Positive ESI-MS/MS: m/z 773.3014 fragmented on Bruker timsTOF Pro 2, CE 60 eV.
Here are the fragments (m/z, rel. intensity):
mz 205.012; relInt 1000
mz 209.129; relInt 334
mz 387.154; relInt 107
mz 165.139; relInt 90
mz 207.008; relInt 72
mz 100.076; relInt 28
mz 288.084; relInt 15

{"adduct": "[2M+H]+", "neutral_mass": "386.1464", "formula": "C21H23FN2O2S", "precursor_ion": "C42H47F2N4O4S2+", "fragments": "387.154 C21H24FN2O2S+, 209.129 C11H17N2O2+, 205.012 C11H6FOS+", "groups": "amide, lactam, benzene ring, piperidine, thiophene, aryl fluoride", "smiles": "O=C(c1ccc(-c2ccc(F)cc2)s1)N1CCC(N2CCCCC2=O)CC1"}
